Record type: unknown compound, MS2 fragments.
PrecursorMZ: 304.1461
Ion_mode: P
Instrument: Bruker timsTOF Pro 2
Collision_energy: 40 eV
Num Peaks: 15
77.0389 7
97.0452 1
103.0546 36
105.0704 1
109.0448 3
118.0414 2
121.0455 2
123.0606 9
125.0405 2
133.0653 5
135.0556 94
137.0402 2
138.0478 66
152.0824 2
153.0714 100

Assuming [M+H]+, subtracting the adduct gives 304.1461 - 1.0073 = 303.1388 Da for the neutral.
28 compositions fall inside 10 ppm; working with C16H18FN3O2 (+1.7 ppm; RDBE 9).
Top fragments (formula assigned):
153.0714 C9H10FO+, loss of C7H9N3O
135.0556 C7H7N2O+, loss of C9H12FNO
133.0653 C9H9O+, loss of C7H10FN3O
123.0606 C8H8F+, loss of C8H11N3O2
103.0546 C8H7+, loss of C8H12FN3O2
77.0389 C6H5+, loss of C10H14FN3O2; phenyl
Record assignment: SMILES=COc1ccc(F)cc1C(C)NC(=O)c1cc2n(n1)CCC2; formula=C16H18FN3O2
